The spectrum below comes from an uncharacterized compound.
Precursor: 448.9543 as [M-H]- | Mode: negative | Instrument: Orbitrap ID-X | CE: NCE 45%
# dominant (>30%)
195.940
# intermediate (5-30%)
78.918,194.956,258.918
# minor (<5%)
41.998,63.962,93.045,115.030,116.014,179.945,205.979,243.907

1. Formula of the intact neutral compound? C14H10BrF3N4O3S
2. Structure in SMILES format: O=S(=O)(NC(=O)Cc1ccn(CC(F)(F)F)n1)c1cc(Br)cc(C#N)c1
